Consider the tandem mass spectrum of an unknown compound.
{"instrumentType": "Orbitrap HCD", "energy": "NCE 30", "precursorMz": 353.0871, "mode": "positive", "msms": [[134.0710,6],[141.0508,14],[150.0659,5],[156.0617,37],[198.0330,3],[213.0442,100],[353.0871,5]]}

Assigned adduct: [M+H]+. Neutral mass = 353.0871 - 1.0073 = 352.0798 Da.
65 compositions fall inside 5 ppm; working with C15H14F2N4O2S (-2.1 ppm; RDBE 10).
Consistent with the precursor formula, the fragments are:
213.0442 C7H9N4O2S+, loss of C8H6F2
198.0330 C7H8N3O2S+, loss of C8H7F2N
156.0617 C8H8F2N+, loss of C7H7N3O2S
141.0508 C8H7F2+, loss of C7H8N4O2S
134.0710 C7H8N3+, loss of C8H7F2NO2S
Explained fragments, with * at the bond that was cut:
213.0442 *NS(=O)(=O)c1cnc2c(cnn2C)c1
198.0330 *S(=O)(=O)c1cnc2c(cnn2C)c1
156.0617 *NC(C)c1c(F)cccc1F
141.0508 *C(C)c1c(F)cccc1F
Candidate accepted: CC(NS(=O)(=O)c1cnc2c(cnn2C)c1)c1c(F)cccc1F, C15H14F2N4O2S.
